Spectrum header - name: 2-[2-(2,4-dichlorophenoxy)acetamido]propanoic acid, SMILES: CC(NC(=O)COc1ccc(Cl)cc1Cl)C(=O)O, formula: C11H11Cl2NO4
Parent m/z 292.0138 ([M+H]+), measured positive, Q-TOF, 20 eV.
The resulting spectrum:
246.009	1.00
218.014	0.38
174.972	0.32
188.987	0.03
